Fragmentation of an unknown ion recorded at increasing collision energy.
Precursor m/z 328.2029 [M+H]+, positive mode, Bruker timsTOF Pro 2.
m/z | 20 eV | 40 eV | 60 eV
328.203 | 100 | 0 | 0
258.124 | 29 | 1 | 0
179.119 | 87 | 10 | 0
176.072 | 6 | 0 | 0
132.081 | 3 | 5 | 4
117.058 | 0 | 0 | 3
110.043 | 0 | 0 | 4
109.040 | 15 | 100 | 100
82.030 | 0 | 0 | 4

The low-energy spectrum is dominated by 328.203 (C19H26N3O2+), the high-energy spectrum by 109.040 (C5H5N2O+).
For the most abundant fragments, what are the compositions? 258.124 C14H16N3O2+; 179.119 C10H15N2O+; 109.040 C5H5N2O+
Formula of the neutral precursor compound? C19H25N3O2
Structure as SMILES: c1nn(C(CC)CC)c(C)c1C(=O)N1CC(CO)c2ccccc21
